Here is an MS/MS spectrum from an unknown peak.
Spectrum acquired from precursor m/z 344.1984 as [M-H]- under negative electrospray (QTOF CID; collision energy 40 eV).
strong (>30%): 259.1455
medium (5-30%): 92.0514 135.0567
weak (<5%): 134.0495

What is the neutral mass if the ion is [M-H]-? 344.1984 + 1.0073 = 345.2057 Da.
Formula: C19H27N3O3, +1.3 ppm, RDBE 8 (one of 27 candidates at 10 ppm).
With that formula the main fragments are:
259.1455 C15H19N2O2-, loss of C4H7NO
135.0567 C7H7N2O-, loss of C12H19NO2
92.0514 C6H6N-, loss of C13H20N2O3
Each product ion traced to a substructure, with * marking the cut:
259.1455 *Nc1cccc(C(=O)NC2(C)CCOC2C2CC2)c1
92.0514 *Nc1cccc(*)c1
With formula C19H27N3O3, the structure that explains the spectrum is CC(C)NC(=O)Nc1cccc(C(=O)NC2(C)CCOC2C2CC2)c1.
